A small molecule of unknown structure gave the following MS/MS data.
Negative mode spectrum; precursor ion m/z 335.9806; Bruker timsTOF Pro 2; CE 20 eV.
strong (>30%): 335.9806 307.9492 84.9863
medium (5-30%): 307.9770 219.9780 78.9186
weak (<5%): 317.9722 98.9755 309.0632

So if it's [M-H]-, the molecule itself is 335.9806 + 1.0073 = 336.9879 Da.
Elemental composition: C13H12BrN3OS, -1.7 ppm, RDBE 9.
Proposed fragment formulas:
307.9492 C11H7BrN3OS-, loss of ethylene (C2H4)
219.9780 C10H7BrN-, loss of C3H4N2OS
84.9863 C2HN2S-, loss of C11H10BrNO
78.9186 Br-, loss of C13H11N3OS; bromide
Q: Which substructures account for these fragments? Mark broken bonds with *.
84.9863 *c1cnns1
The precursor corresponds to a C13H12BrN3OS species with structure c1(C2(NC(=O)c3cnns3)CCC2)cccc(Br)c1.
